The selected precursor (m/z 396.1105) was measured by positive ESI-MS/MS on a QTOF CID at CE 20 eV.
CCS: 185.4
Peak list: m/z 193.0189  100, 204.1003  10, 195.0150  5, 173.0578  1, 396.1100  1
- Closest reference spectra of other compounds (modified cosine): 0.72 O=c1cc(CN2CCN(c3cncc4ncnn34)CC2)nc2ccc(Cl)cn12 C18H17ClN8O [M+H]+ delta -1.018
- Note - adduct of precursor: [M+H]+
- Formulas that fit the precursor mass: C17H16F3N5OS (+1.2 ppm), C22H13F4N3 (-3.4 ppm), C10H19FN9O3PS (-5.3 ppm), C14H20ClF2N5O2S (+9.6 ppm); 160 CHNOPSFCl formulas within 10 ppm
- Deduce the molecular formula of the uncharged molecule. C17H16F3N5OS
- Fragment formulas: 204.1003 C10H13F3N+
- Structure, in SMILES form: CC(c1cccc(C(F)(F)F)c1)N(C)C(=O)Nc1c[nH]nc1-c1nccs1
